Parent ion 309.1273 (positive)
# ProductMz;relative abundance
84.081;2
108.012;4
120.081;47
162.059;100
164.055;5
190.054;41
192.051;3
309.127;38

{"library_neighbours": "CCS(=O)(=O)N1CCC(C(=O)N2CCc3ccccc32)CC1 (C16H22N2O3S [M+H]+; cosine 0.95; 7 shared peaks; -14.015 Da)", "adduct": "[M+H]+", "formula": "C15H20N2O3S", "fragments": "190.054 C7H12NO3S+; 162.059 C6H12NO2S+; 120.081 C8H10N+; 108.012 C2H6NO2S+", "groups": "amide; sulfonamide; benzene ring; piperidine", "smiles": "CS(=O)(=O)N1CCC(C(=O)N2CCc3ccccc32)CC1", "instrument": "Bruker timsTOF Pro 2", "collision_energy": "20 eV", "ccs": "168.1"}
